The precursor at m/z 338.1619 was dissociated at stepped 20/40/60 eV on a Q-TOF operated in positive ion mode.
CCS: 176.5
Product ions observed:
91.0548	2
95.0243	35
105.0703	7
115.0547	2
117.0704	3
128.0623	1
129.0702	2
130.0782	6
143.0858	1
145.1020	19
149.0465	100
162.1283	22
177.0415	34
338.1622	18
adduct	[M+H]+
formula	C18H19N5O2
smiles	Cc1ccccc1C1CCCN1C(=O)Cn1ncn2nccc2c1=O
name	5-{2-[2-(2-methylphenyl)pyrrolidin-1-yl]-2-oxoethyl}-4H,5H-pyrazolo[1,5-d][1,2,4]triazin-4-one
